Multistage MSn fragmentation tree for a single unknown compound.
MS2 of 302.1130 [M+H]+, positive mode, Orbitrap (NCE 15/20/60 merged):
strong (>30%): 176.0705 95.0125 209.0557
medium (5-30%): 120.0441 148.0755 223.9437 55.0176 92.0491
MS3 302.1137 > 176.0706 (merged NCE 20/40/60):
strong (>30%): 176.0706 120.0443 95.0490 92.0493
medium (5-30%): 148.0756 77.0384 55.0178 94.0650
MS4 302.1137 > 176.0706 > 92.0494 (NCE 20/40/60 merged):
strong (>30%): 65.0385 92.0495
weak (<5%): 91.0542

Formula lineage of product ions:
C15H16N3O4+ -(C5H6N2O2)-> C10H10NO2+ -(C4H4O2)-> C6H6N+
1. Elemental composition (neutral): C15H15N3O4
2. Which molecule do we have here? 4-[2-(2-furoyl)hydrazino]-4-oxo-N-phenylbutanamide
3. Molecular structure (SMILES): O=C(CCC(=O)Nc1ccccc1)NNC(=O)c1ccco1
